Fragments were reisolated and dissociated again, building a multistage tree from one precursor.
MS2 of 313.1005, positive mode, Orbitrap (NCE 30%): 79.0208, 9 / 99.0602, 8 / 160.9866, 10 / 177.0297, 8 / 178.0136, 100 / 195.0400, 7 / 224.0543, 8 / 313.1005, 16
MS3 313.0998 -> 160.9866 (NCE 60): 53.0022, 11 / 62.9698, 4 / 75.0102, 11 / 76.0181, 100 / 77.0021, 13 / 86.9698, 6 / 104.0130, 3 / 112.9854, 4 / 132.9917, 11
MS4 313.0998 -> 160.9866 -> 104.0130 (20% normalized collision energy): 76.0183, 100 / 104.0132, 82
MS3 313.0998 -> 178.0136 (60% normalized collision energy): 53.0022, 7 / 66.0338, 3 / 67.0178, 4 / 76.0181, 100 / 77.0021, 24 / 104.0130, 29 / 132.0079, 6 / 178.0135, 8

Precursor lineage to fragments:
C14H15F2N2O4+ -(C6H14F2N2)-> C8HO4+
C14H15F2N2O4+ -(C6H11F2N)-> C8H4NO4+
adduct: [M+H]+
formula: C14H14F2N2O4
smiles: C=CCC(C)(NC(=O)c1cc2occ(C(=O)O)c2[nH]1)C(F)F
